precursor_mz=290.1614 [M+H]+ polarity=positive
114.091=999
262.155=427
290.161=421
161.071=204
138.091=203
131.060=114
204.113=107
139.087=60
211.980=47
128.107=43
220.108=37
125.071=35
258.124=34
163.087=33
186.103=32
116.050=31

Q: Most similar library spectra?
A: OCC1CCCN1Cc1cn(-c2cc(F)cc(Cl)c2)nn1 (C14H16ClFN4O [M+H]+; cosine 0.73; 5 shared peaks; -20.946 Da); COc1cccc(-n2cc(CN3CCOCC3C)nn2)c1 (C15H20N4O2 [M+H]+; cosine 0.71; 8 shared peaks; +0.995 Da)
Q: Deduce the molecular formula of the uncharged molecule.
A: C14H19N5O2
Q: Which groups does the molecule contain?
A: alcohol; tertiary amine; pyridine; morpholine
Q: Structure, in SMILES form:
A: CC1COCCN1Cc1cn(-c2ccnc(CO)c2)nn1
Q: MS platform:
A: Orbitrap ID-X
Q: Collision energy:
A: NCE 20
